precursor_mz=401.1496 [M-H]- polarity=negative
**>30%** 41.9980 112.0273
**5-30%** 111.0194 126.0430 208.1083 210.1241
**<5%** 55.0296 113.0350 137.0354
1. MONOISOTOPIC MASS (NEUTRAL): 402.1571
2. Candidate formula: C19H23ClN6O2
3. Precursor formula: C19H22ClN6O2-
4. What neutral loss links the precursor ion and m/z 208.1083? C9H8ClN3
5. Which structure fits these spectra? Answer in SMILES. Cn1c(CN2CCC(C3(C)NC(=O)NC3=O)CC2)nnc1-c1ccc(Cl)cc1
6. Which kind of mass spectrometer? Orbitrap ID-X
7. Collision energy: NCE 60%
